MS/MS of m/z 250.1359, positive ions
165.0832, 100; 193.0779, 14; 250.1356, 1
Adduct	[M+H]+
Neutral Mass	249.1277
Formula	C13H16FN3O
Fragments	193.0779 C10H10FN2O+, 165.0832 C9H10FN2+
Groups	amide, pyridine, pyrrolidine, aryl fluoride
Smiles	O=C(NC1CC1)C1CCCN1c1ncccc1F
Instrument	Bruker timsTOF Pro 2
Collision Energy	20 eV
Ccs	153.6
